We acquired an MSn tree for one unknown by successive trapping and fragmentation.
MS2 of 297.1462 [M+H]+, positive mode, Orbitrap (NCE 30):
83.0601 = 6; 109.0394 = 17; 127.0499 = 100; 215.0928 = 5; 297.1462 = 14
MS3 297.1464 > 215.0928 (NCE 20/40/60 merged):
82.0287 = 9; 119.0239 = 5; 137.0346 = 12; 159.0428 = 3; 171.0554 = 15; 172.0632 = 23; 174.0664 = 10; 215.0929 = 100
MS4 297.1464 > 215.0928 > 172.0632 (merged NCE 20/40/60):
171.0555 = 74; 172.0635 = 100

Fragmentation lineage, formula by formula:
C15H17N6O+ -(C4H6N2)-> C11H11N4O+ -(CH3N2)-> C10H8N2O+
Q: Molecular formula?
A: C15H16N6O
Q: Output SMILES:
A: n1c(C)cc(C)n1-c1ccc(NC(=O)c2cn(C)cn2)cn1
